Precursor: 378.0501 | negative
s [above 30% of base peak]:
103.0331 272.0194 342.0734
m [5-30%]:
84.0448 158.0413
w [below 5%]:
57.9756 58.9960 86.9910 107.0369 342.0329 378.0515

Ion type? [M+Cl]-. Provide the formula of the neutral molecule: C14H15F2N3O3S. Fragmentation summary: 342.0734 C14H14F2N3O3S-; 272.0194 C11H8F2NO3S-; 103.0331 C3H7N2S-; 84.0448 C4H6NO-. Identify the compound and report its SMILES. CN=C1SC(CC(=O)Nc2ccc(OC(F)F)cc2)C(=O)N1C. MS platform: Orbitrap ID-X, MSn scans merged into one pseudo-MS2. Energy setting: merged NCE 15/20/40/60.
